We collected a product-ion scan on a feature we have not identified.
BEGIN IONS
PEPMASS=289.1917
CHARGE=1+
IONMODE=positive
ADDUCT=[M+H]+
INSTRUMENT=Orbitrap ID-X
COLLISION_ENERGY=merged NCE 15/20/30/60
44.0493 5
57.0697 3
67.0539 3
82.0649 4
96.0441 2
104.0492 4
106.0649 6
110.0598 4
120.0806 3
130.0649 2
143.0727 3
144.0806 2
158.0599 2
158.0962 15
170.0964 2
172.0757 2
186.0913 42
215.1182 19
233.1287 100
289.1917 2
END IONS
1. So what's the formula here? C17H24N2O2
2. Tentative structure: CC(C)(C)OC(=O)C12CNCC1CN(c1ccccc1)C2
